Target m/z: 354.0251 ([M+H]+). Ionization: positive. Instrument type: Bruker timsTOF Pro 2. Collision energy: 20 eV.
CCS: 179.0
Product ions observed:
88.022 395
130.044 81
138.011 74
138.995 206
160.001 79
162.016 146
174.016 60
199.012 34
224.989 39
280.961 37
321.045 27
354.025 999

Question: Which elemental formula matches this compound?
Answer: C13H12ClN5OS2
Question: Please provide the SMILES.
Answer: CN(C)c1nnc(SCc2noc(-c3ccc(Cl)cc3)n2)s1
